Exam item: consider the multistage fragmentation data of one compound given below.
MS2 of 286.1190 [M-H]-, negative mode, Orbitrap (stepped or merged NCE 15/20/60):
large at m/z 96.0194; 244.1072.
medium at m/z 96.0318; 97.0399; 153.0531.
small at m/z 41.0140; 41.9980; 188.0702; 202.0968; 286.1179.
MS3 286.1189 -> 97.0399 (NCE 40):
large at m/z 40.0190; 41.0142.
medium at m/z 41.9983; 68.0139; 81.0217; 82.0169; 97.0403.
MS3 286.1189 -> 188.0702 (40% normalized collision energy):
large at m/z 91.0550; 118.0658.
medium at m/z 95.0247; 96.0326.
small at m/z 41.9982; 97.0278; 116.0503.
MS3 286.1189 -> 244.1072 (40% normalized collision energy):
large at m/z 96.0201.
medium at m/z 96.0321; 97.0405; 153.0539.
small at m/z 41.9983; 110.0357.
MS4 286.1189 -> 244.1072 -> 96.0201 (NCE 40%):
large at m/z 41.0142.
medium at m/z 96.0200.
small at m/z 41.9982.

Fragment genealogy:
C15H16N3O3- -(C11H11NO2)-> C4H5N2O-
C15H16N3O3- -(C4H6N2O)-> C11H10NO2-
C15H16N3O3- -(C2H2O)-> C13H14N3O2-
Question: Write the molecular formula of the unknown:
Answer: C15H17N3O3
Question: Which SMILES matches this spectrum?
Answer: CC(=O)NC(Cc1ccccc1)C(=O)Nc1cc(C)on1
